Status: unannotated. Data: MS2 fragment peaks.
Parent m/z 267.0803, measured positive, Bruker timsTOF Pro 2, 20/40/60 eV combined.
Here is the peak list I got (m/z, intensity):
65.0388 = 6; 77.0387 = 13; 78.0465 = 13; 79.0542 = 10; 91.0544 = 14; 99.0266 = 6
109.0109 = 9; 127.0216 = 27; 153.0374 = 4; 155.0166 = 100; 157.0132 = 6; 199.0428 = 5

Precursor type [M+H]+; M(neutral) = 267.0803 - 1.0073 = 266.0730 Da.
There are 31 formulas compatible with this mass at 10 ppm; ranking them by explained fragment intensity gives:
C12H14N2O3S +1.9 ppm, 97%
C9H15FN2O4S -2.4 ppm, 97%
C10H19O4PS -4.3 ppm, 97%
C10H8F2N6O +1.0 ppm, 76%
C7H15ClN6OS +5.1 ppm, 46%
Equal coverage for C12H14N2O3S and C10H19O4PS in the MS/MS; the formula we report is C12H14N2O3S (+1.9 ppm, RDBE 7).
Interpretation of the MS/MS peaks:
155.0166 C7H7O2S+, loss of C5H8N2O
127.0216 C6H7OS+, loss of C6H8N2O2
91.0544 C7H7+, loss of C5H8N2O3S
78.0465 C6H6+, loss of C6H9N2O3S
77.0387 C6H5+, loss of C6H10N2O3S; phenyl
Each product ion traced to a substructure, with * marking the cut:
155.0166 *c1ccc(C)cc1S(*)(=O)=O
91.0544 *c1ccc(C)cc1*
The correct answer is 1-(2-ethoxy-5-methylbenzenesulfonyl)-1H-imidazole, C12H14N2O3S, SMILES c1cc(OCC)c(S(=O)(=O)n2ccnc2)cc1C.
